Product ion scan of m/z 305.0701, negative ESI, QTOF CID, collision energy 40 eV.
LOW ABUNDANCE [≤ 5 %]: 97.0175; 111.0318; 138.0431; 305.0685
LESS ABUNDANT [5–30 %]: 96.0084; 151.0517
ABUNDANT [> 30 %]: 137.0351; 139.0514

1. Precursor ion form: [M-H]-
2. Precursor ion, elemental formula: C15H14ClN2O3-
3. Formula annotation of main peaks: 151.0517 C7H7N2O2-; 139.0514 C6H7N2O2-; 137.0351 C6H5N2O2-; 96.0084 C4H2NO2-
4. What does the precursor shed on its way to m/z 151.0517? C8H7ClO
5. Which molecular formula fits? C15H15ClN2O3
6. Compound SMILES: O=C1NC(=O)C2CN(Cc3cc(Cl)cc4c3OCC4)CC12
